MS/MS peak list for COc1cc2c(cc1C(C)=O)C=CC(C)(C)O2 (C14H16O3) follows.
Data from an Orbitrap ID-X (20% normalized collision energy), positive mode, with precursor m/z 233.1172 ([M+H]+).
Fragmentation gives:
43.018 49 C2H3O+
191.107 196 C12H15O2+
215.107 93 C14H15O2+
233.118 999 C14H17O3+
